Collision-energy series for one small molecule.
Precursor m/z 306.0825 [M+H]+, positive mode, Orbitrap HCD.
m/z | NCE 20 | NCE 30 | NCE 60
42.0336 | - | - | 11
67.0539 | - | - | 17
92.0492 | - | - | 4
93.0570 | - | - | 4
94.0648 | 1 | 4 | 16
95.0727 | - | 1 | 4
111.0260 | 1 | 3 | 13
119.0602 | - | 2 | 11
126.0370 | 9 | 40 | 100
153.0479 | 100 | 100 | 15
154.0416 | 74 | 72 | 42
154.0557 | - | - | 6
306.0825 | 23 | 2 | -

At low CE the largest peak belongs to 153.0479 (C7H9N2S+); by high CE, 126.0370 (C6H8NS+) is largest.
Q: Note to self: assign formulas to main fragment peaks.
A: 154.0416 C8H9ClN+, 153.0479 C7H9N2S+, 126.0370 C6H8NS+, 119.0602 C7H7N2+, 42.0336 C2H4N+
Q: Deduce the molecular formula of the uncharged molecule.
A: C15H16ClN3S
Q: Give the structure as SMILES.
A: CC(=NNc1nc2c(s1)CCCC2)c1ccc(Cl)cc1
